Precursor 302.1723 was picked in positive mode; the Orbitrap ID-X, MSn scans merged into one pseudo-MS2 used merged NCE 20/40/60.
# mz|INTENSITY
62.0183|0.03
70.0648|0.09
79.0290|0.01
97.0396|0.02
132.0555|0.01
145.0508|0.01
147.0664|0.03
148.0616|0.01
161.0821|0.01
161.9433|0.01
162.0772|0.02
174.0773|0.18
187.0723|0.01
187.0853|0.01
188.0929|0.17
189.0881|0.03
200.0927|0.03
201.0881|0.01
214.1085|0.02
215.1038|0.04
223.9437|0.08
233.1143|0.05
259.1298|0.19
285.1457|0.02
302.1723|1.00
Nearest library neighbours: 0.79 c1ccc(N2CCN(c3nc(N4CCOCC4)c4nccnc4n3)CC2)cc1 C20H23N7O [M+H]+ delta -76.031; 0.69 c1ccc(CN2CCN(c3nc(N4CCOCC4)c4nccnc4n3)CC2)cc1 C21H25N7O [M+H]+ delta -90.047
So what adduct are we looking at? [M+NH4]+
Give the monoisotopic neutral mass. 284.1386
Give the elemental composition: C14H16N6O
What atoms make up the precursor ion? C14H20N7O+
Assign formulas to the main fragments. 189.0881 C8H9N6+, 174.0773 C8H8N5+
If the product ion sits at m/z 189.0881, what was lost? C6H11NO
SMILES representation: c1(NCCO)nc(Nc2ccccc2)c2cnn(C)c2n1
